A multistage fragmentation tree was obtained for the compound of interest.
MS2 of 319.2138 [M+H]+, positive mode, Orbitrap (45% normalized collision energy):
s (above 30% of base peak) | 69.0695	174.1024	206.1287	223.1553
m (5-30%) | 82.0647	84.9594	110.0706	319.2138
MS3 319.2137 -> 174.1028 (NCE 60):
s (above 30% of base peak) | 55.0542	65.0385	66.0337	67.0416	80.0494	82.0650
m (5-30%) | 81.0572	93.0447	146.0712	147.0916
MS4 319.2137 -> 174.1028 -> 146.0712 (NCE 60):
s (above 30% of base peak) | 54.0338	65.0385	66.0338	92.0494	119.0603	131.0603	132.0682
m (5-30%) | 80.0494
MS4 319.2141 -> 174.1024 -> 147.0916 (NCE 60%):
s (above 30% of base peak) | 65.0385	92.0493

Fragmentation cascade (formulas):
C17H27N4O2+ -(C7H15NO2)-> C10H12N3+ -(C2H4)-> C8H8N3+
C17H27N4O2+ -(C7H15NO2)-> C10H12N3+ -(CHN)-> C9H11N2+
Q: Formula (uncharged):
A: C17H26N4O2
Q: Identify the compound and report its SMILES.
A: O=C(NCC1CC(OC)CN1c1cc(C)ncn1)C1CCCC1
